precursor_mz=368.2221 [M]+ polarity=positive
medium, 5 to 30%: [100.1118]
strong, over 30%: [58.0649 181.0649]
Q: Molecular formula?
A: C23H30NO3+
Q: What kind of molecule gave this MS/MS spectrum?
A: Benzopyrans / 1-benzopyrans
Q: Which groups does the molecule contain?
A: ester; quaternary ammonium; benzene ring
Q: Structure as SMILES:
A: O1c2ccccc2C(C(=O)OCC[N+](C)(C(C)C)C(C)C)c2ccccc21
Q: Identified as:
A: propantheline
Q: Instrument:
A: Orbitrap ID-X
Q: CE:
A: NCE 60%
